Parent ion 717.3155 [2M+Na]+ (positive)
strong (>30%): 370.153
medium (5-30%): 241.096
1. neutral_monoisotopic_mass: 347.1634
2. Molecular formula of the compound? C21H21N3O2
3. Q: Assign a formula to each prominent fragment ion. 370.153 C21H21N3NaO2+, 241.096 C12H14N2NaO2+
4. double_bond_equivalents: 13
5. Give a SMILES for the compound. CCN(Cc1c[nH]c2ccccc12)C(=O)CC1C(=O)Nc2ccccc21
6. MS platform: Bruker timsTOF Pro 2
7. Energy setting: 20/40/60 eV combined
8. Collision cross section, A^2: 257.4
